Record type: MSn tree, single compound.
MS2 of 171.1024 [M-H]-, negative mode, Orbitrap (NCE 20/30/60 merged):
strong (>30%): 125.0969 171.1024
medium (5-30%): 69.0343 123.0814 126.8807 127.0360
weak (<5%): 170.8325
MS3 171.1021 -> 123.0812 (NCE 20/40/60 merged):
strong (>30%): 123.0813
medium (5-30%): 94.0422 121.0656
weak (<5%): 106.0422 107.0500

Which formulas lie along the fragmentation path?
C9H15O3- -(CH4O2)-> C8H11O-
- Based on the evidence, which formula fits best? C9H16O3
- Translate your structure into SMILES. CCC1CCC(O)(C(=O)O)CC1
